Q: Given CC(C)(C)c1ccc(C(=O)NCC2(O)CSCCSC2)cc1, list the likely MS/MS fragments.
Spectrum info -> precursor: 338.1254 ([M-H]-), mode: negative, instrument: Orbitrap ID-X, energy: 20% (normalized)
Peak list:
58.9955   31%; 230.1173   15%; 232.1332   21%; 244.1339   4%; 260.1103   10%; 278.1208   49%; 320.1135   18%; 338.1239   100%
